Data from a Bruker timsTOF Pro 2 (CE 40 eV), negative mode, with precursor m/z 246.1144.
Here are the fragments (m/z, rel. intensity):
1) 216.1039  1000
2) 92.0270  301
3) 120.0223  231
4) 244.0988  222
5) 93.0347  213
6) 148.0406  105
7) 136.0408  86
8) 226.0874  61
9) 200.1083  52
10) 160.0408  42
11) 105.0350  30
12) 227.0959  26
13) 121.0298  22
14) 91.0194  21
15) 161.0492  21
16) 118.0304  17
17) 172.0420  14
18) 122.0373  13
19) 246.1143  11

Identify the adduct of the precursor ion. [M-H]-. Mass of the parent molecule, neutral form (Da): 247.1208. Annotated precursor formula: C14H16NO3-. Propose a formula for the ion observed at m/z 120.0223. C7H4O2-. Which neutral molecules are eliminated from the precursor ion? CH2O (formaldehyde) to 216.1039. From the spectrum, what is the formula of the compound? C14H17NO3. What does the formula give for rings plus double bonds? 7. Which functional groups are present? amide; phenol; alcohol; benzene ring. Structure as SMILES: C=C1CCN(C(=O)c2ccc(O)c(CO)c2)CC1. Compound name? 2-(hydroxymethyl)-4-(4-methylidenepiperidine-1-carbonyl)phenol.
